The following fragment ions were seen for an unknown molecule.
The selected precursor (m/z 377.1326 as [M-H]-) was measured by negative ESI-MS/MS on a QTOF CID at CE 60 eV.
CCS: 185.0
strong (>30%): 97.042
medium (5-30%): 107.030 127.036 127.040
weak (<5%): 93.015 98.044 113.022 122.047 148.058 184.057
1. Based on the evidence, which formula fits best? C19H20F2N2O4
2. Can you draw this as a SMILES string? O=C(O)c1coc(CN2C3CCC2CC(O)(Cc2ccc(F)cc2F)C3)n1
